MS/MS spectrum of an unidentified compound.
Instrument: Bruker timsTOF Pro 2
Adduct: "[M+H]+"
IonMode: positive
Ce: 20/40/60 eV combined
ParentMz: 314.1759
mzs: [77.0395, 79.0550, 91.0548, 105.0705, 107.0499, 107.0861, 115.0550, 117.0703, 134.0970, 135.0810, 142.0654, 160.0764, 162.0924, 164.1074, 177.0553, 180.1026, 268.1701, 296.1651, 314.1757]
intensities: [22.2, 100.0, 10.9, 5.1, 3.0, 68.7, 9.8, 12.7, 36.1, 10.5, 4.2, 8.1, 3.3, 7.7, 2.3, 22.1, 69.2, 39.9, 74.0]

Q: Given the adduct [M+H]+, what is the neutral mass? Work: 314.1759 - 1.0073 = 313.1686 Da.
With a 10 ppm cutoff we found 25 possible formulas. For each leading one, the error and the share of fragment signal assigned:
C16H24FNO4 -1.0 ppm, 94%
C19H23NO3 +2.7 ppm, 100%
C13H24N5O2P +5.9 ppm, 99%
C12H20FN7O2 +7.6 ppm, 99%
C14H21F2N5O -8.9 ppm, 84%
Parsimony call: C19H23NO3 (+2.7 ppm, RDBE 9) beats C13H24N5O2P, which covers the fragments equally but needs more heteroatom kinds.
Breaking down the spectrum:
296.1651 C19H22NO2+, loss of water (H2O)
268.1701 C18H22NO+, loss of formic acid (or H2O + CO) (CH2O2)
180.1026 C10H14NO2+, loss of C9H10O
134.0970 C9H12N+, loss of C10H12O3
107.0861 C8H11+, loss of C11H13NO3
79.0550 C6H7+, loss of C13H17NO3
77.0395 C6H5+, loss of C13H19NO3; phenyl
What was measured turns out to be CC(CNC(=O)C1CC2C=CC1CC2)(C(=O)O)c1ccccc1, i.e. C19H23NO3.
